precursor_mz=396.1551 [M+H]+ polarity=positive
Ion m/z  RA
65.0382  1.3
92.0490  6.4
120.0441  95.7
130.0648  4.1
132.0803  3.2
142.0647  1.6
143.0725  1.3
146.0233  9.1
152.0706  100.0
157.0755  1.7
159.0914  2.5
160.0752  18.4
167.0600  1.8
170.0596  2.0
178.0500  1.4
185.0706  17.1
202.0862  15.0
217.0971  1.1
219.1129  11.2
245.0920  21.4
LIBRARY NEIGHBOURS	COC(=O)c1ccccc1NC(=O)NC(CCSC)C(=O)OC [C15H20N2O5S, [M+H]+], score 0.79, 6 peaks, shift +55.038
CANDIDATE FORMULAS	C21H21N3O5 (-0.8 ppm), C11H25ClF3N7OS (-0.9 ppm), C15H30N3O3PS2 (+3.0 ppm), C18H28ClF2NO2S (-4.8 ppm); 60 CHNOPSFCl formulas within 5 ppm
FORMULA	C21H21N3O5
CLASS	Carboxylic acids and derivatives
SMILES	COC(=O)c1ccccc1NC(=O)NC(Cc1c[nH]c2ccccc12)C(=O)OC
INSTRUMENT	Orbitrap ID-X
COLLISION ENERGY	NCE 15/20/60 merged
